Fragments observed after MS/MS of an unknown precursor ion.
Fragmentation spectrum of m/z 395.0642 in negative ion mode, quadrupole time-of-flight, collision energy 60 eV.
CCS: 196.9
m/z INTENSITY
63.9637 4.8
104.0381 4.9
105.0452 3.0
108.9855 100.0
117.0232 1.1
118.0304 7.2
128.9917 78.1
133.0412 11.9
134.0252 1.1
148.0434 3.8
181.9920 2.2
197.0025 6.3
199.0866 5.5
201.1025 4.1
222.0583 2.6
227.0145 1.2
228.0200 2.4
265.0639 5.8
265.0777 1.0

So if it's [M-H]-, the molecule itself is 395.0642 + 1.0073 = 396.0715 Da.
Mass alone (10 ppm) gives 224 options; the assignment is C18H18ClFN2O3S, error +1.0 ppm, RDBE 10.
Fragment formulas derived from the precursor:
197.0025 C7H5N2O3S-, loss of C11H12ClF
148.0434 C5H10NO2S-, loss of C13H7ClFNO
128.9917 C6H3ClF-, loss of C12H14N2O3S
118.0304 C7H4NO-, loss of C11H13ClFNO2S
108.9855 C6H2Cl-, loss of C12H15FN2O3S
63.9637 O2S-, loss of C18H17ClFN2O
The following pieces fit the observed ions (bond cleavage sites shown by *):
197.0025 *NS(=O)(=O)c1ccc(NC(*)=O)cc1
148.0434 *S(=O)(=O)NC1CCCC1
128.9917 *c1ccc(Cl)cc1F
118.0304 *C(=O)Nc1ccc(*)cc1
Correct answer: O=C(Nc1ccc(S(=O)(=O)NC2CCCC2)cc1)c1ccc(Cl)cc1F with formula C18H18ClFN2O3S
